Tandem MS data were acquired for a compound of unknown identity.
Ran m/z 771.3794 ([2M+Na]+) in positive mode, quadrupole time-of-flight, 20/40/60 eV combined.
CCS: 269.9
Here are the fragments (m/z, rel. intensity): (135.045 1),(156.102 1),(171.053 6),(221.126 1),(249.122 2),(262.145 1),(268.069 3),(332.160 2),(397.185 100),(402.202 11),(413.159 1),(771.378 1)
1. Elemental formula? C19H26N4O4
2. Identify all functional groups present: alcohol, methoxy, urea, benzene ring, piperidine
3. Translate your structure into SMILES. COc1ccccc1-c1noc(C(C)NC(=O)N2CCC(C(C)O)CC2)n1
